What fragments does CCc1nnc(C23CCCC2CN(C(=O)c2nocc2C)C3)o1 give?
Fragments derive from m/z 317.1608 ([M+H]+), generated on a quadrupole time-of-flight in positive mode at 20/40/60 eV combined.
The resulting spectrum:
77.039 (43)
79.055 (27) = C6H7+
81.071 (36) = C6H9+
91.055 (35) = C7H7+
93.071 (54) = C7H9+
97.040 (38) = C4H5N2O+
99.056 (39) = C4H7N2O+
108.081 (34) = C7H10N+
109.065 (22)
110.024 (273) = C5H4NO2+
114.067 (21)
163.087 (21) = C9H11N2O+
177.103 (26) = C10H13N2O+
178.104 (51)
179.118 (76) = C10H15N2O+
191.118 (42) = C11H15N2O+
206.129 (50) = C11H16N3O+
234.124 (95) = C12H16N3O2+
261.135 (51) = C13H17N4O2+
317.162 (999) = C16H21N4O3+
CCS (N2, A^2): 173.4
